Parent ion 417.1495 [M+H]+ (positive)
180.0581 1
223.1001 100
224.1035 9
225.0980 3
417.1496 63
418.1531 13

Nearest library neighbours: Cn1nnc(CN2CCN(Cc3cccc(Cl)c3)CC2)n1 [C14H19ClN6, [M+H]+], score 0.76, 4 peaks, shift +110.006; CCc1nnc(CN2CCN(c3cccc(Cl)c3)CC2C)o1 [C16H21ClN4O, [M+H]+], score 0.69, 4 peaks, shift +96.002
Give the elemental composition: C21H22ClFN4O2
Assign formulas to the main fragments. 223.1001 C12H16ClN2+
Canonical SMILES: C(c1nc(COc2ccc(F)cc2)no1)N1CCN(Cc2cccc(Cl)c2)CC1
Instrument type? Bruker timsTOF Pro 2
Energy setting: 20 eV
Collision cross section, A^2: 188.2
